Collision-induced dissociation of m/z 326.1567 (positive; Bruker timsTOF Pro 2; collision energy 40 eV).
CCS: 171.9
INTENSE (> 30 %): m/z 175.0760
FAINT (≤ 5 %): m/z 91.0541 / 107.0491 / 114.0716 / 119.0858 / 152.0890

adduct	[M+H]+
formula	C17H21F2NO3
fragments	152.0890 C6H12F2NO+
diagnostic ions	91.0541 = benzyl/tropylium
rdbe	7
groups	amide, phenol, alcohol, benzene ring, piperidine
smiles	O=C(c1ccc2c(c1O)CCCC2)N1CCC(F)(F)C(CO)C1
name	2-[4,4-difluoro-3-(hydroxymethyl)piperidine-1-carbonyl]-5,6,7,8-tetrahydronaphthalen-1-ol
